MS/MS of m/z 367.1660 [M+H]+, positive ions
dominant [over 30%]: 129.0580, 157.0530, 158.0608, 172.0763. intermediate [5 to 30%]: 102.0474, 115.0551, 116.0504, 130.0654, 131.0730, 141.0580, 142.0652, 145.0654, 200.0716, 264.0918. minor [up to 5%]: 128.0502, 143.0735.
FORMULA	C21H22N2O4
FRAGMENTS	172.0763 C11H10NO+, 158.0608 C10H8NO+, 157.0530 C10H7NO+, 130.0654 C9H8N+, 129.0580 C9H7N+
SMILES	COc1ccc2nc(C)c(C(=O)N(C)c3ccc(OC)c(OC)c3)cc2c1
INSTRUMENT	Bruker timsTOF Pro 2
COLLISION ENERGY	60 eV
CCS	187.4
